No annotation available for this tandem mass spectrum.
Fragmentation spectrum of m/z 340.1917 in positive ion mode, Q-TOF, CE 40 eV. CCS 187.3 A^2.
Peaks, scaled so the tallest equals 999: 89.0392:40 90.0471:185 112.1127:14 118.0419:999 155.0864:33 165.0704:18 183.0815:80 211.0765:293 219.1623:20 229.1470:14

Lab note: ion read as [M+H]+, so M = 340.1917 - 1.0073 = 339.1844 Da.
31 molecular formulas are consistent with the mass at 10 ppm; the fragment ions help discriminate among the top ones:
C12H27FN5O3P +2.6 ppm, 95%
C21H25NO3 +2.9 ppm, 98%
C11H23F2N7O3 +4.1 ppm, 87%
C16H26ClN5O +5.4 ppm, 91%
Most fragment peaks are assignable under C21H25NO3, so it is kept (+2.9 ppm, RDBE 10).
Annotated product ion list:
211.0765 C14H11O2+, loss of C7H15NO
183.0815 C13H11O+, loss of C8H15NO2
155.0864 C12H11+, loss of C9H15NO3
118.0419 C8H6O+, loss of C13H20NO2
90.0471 C7H6+, loss of C14H20NO3
89.0392 C7H5+, loss of C14H21NO3
Explained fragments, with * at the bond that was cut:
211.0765 *C(=O)c1ccc(COc2ccccc2)cc1
183.0815 *c1ccc(COc2ccccc2)cc1
118.0419 *Cc1ccc(C(*)=O)cc1
90.0471 *Cc1ccc(*)cc1
The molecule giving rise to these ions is O=C(c1ccc(COc2ccccc2)cc1)N1CCCCC(CO)C1 (C21H25NO3).
